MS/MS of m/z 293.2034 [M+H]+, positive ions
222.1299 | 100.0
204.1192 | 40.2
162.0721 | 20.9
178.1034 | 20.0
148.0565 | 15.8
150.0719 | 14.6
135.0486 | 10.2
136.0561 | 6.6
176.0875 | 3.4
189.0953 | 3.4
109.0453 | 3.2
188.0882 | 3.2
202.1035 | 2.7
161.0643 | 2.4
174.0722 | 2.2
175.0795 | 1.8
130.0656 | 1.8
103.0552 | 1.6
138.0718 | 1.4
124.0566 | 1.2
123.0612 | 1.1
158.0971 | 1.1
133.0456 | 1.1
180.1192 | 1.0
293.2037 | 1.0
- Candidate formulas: C14H26F2N2O2 (-0.4 ppm), C19H29Cl (+1.2 ppm), C9H24N8O3 (-3.5 ppm), C17H25FN2O (+3.5 ppm), C20H24N2 (+7.4 ppm); 11 CHNOPSFCl formulas within 10 ppm
- MolecularFormula: C17H25FN2O
- Which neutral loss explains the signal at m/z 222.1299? C4H9N
- DBE: 6
- Output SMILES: C1CN(c2ccc(F)cc2C(C)NCC(=C)C)CCC1O
- MS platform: Bruker timsTOF Pro 2
- Which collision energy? stepped 20/40/60 eV
- CCS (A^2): 166.9
